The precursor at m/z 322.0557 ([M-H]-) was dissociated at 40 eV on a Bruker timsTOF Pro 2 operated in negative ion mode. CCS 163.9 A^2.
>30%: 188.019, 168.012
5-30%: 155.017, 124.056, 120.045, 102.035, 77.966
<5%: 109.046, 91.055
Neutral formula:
C15H14FNO4S
Which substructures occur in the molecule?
carboxylic acid, sulfonamide, benzene ring, aryl fluoride
Give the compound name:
3-[(2-fluoro-6-methylbenzenesulfonamido)methyl]benzoic acid
Structure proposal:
Cc1cccc(F)c1S(=O)(=O)NCc1cccc(C(=O)O)c1
